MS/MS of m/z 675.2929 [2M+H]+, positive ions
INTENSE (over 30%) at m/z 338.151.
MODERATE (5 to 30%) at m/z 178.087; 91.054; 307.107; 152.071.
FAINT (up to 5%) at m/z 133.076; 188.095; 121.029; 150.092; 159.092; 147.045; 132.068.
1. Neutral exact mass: 337.1426
2. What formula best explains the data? C19H19N3O3
3. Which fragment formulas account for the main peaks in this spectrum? 338.151 C19H20N3O3+; 307.107 C18H15N2O3+; 178.087 C10H12NO2+; 152.071 C8H10NO2+; 150.092 C9H12NO+; 133.076 C8H9N2+; 121.029 C7H5O2+; 91.054 C7H7+
4. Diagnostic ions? 91.054 = benzyl/tropylium
5. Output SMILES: CNC(=O)c1ccc(OC(C)c2nc(Cc3ccccc3)no2)cc1
6. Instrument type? Bruker timsTOF Pro 2
7. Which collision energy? stepped 20/40/60 eV
8. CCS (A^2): 242.1
